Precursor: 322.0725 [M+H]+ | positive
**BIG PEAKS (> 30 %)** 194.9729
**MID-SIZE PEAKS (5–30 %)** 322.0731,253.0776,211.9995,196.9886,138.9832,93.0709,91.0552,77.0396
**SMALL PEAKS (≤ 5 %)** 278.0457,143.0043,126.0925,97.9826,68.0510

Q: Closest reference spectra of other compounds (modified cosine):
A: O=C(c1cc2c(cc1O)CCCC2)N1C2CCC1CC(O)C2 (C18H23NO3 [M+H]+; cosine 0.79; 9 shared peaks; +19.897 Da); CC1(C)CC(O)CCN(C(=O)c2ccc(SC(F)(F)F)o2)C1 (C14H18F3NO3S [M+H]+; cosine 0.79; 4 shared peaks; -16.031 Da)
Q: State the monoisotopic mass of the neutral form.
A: 321.0646
Q: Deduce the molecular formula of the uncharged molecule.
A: C13H14F3NO3S
Q: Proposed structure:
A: O=C(c1ccc(SC(F)(F)F)o1)N1C2CCC1CC(O)C2
Q: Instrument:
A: Bruker timsTOF Pro 2
Q: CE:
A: 40 eV
Q: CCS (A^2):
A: 166.3
